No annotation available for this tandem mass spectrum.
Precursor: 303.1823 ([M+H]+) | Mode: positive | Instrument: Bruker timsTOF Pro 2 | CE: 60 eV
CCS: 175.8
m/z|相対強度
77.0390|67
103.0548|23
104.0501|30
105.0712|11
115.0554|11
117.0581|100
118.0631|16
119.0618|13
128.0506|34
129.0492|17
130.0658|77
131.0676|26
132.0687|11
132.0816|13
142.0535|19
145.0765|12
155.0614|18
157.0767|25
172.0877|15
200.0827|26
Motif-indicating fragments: 77.0390 = phenyl
Formula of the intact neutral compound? C16H22N4O2
What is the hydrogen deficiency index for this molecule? 8
Which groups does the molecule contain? alcohol; urea; benzene ring; pyrazole
Deduced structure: Cc1cn(-c2ccccc2)nc1NC(=O)NCC(O)C(C)C
